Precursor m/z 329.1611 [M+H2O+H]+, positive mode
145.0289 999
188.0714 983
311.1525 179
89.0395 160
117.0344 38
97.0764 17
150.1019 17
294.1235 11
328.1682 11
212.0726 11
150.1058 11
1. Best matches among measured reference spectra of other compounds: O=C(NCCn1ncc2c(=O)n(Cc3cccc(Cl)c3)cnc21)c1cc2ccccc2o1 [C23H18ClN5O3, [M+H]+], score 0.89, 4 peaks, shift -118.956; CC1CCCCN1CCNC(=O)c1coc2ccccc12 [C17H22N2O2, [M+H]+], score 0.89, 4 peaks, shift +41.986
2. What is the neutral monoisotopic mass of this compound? 310.1430
3. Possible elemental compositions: C17H18N4O2 (+0.9 ppm), C9H19F5N4O2 (+1.4 ppm), C9H23ClN8S (-7.2 ppm), C10H23N4O5P (+8.6 ppm), C17H23FO2S (+9.6 ppm); 32 CHNOPSFCl formulas within 10 ppm
4. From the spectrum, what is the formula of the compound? C17H18N4O2
5. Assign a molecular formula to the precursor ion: C17H21N4O3+
6. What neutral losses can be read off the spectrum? H2O (water) to 311.1525
7. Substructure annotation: amide; secondary amine; benzene ring; piperazine; furan; pyrazole
8. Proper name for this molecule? 1-(1-benzofuran-3-carbonyl)-2-(1-methyl-1H-pyrazol-4-yl)piperazine
9. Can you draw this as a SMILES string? Cn1cc(C2CNCCN2C(=O)c2coc3ccccc23)cn1
10. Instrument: Bruker timsTOF Pro 2
11. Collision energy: 20/40/60 eV combined
12. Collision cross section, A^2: 184.8
